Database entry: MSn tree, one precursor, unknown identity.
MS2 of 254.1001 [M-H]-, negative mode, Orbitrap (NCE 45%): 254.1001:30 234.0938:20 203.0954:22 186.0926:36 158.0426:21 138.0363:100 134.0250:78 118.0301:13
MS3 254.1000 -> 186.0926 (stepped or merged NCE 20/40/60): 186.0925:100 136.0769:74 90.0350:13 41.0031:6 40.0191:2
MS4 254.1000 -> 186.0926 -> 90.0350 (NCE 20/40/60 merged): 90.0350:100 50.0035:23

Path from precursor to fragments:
C13H14F2NO2- -(CH2F2O)-> C12H12NO- -(C6H8O)-> C6H4N-
FORMULA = C13H15F2NO2
SMILES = c1cc(NC(=O)C2CCCC2)ccc1OC(F)F
